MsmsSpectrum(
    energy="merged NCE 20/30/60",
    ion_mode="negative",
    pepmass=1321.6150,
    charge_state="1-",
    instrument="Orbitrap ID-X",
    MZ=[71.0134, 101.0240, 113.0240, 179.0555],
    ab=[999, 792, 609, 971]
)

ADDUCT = [M+Cl]-
FORMULA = C60H102O29
NAME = Mogroside V
SMILES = OC1C(COC2OC(CO)C(O)C(O)C2O)OC(OC(CCC(C)C2CCC3(C)C4CC=C5C(CCC(OC6OC(COC7OC(CO)C(O)C(O)C7O)C(O)C(O)C6O)C5(C)C)C4(C)C(O)CC23C)C(C)(C)O)C(OC2OC(CO)C(O)C(O)C2O)C1O
REPORTED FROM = Siraitia grosvenorii, Siraitia siamensis
